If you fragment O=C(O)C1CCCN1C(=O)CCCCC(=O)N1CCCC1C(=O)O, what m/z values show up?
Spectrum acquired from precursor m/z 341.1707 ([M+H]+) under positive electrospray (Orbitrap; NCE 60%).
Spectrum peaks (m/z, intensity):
DOMINANT (>30%) | 70.0649
INTERMEDIATE (5-30%) | 198.1128 / 116.0704 / 55.0541
MINOR (<5%) | 114.0548 / 111.0439 / 83.0489
